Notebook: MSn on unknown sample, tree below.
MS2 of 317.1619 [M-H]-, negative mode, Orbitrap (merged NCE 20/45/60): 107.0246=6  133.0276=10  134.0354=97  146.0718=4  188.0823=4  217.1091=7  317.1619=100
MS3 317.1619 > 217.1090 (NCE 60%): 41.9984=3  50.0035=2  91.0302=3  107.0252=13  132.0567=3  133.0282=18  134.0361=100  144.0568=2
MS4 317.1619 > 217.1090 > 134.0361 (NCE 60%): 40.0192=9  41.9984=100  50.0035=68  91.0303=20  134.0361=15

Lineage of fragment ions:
C16H21N4O3- -(C5H8O2)-> C11H13N4O- -(C5H9N)-> C6H4N3O-
formula: C16H22N4O3
smiles: CCCOCC(=O)N1CCC(n2c(=O)[nH]c3cccnc32)CC1
